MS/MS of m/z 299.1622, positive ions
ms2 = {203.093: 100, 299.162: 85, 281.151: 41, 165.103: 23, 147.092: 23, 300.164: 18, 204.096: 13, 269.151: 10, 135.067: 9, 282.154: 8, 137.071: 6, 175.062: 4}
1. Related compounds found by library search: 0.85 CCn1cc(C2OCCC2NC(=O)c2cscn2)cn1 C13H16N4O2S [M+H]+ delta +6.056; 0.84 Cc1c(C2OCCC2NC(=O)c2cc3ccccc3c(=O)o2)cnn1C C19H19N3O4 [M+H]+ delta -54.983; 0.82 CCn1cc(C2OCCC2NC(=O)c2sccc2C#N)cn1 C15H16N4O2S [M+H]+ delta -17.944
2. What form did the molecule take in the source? [M+H]+
3. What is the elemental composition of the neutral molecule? C15H18N6O
4. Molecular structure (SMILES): Cc1cc(C#N)nc(NC2CCOC2c2cn(C)nc2C)n1
5. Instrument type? Bruker timsTOF Pro 2
6. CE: 20 eV
7. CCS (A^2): 165.8
